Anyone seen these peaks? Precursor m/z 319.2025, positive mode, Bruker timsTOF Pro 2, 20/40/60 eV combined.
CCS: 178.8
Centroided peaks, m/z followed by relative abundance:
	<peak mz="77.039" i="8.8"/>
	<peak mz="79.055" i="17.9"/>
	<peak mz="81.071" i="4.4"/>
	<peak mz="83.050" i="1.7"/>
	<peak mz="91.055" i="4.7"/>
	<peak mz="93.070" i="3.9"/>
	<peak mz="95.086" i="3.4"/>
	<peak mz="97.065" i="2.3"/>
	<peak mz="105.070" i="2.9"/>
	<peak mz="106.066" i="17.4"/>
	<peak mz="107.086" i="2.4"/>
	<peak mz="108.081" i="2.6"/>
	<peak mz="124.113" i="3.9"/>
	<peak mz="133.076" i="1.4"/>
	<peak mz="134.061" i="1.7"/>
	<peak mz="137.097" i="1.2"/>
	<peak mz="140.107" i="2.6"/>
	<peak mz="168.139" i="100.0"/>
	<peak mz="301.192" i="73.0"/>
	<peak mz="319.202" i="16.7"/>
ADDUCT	[M+H]+
PRECURSOR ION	C18H27N2O3+
FORMULA	C18H26N2O3
RDBE	7
SMILES	CCc1cccc(C(=O)N2CC3(CCOCC3)CCC2CO)n1
